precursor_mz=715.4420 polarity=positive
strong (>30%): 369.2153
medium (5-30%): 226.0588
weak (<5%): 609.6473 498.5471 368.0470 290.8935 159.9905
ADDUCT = [2M+Na]+
FORMULA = C20H30N2O3
FRAGMENTS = 369.2153 C20H30N2NaO3+
INSTRUMENT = Bruker timsTOF Pro 2
COLLISION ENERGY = 60 eV
CCS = 268.2
